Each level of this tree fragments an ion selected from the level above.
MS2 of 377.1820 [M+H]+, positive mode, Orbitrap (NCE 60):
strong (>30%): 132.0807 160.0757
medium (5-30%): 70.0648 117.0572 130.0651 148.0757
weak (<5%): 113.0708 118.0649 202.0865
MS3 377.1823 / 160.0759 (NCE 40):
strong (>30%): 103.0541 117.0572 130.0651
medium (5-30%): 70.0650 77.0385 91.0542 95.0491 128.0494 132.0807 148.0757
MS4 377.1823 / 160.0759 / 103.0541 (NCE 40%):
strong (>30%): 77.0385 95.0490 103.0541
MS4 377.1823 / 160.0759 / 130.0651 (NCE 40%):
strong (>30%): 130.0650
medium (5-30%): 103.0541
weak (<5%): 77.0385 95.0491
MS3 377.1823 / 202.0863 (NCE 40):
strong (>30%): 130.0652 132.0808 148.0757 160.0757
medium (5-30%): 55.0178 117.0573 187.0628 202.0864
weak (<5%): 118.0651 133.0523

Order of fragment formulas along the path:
C18H25N4O5+, minus C8H15N3O4 gives C10H10NO+, minus C2H3NO gives C8H7+
C18H25N4O5+, minus C8H15N3O4 gives C10H10NO+, minus CH2O gives C9H8N+
C18H25N4O5+, minus C6H13N3O3 gives C12H12NO2+
1. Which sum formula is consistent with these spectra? C18H24N4O5
2. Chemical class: Amino acids, peptides, and analogues
3. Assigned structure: OC(=O)C(CCCNC(N)=O)NC(=O)CCn1ccc2cccc(OC)c21
